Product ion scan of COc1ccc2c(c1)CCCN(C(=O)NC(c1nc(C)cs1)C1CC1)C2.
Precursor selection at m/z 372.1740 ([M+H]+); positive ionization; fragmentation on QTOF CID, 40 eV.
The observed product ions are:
**TALL (30-100%)** 152.0536
**MEDIUM (5-30%)** 135.0811; 137.0301; 150.0382; 161.0973
**SHORT (0-5%)** 195.0598
Collision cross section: 187.2
